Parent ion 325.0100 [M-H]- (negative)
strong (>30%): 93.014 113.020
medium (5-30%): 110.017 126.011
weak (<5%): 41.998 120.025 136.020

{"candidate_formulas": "C13H8F2N2O4S (0.0 ppm), C8H16Cl2O9 (+0.4 ppm), C11H2F4N6O2 (-0.8 ppm), C10H9F3N2O5S (-3.5 ppm); 57 CHNOPSFCl formulas within 5 ppm", "formula": "C13H8F2N2O4S", "fragments": "113.020 C6H3F2-; 93.014 C6H2F-", "name": "2,4-DIFLUORO-N-[3-(FURAN-3-YL)-1,2-OXAZOL-5-YL]BENZENE-1-SULFONAMIDE", "smiles": "O=S(=O)(Nc1cc(-c2ccoc2)no1)c1ccc(F)cc1F", "instrument": "Orbitrap ID-X", "collision_energy": "NCE 60%"}
